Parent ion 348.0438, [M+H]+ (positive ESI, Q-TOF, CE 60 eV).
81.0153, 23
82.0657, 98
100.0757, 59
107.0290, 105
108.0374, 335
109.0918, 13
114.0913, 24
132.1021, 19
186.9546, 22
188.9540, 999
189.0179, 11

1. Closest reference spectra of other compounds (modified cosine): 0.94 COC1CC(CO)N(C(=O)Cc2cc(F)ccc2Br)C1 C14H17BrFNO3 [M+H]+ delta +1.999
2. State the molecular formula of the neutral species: C14H14BrN5O
3. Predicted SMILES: C#CC(C)(CC)NC(=O)c1ccc(-n2cc(Br)cn2)nn1
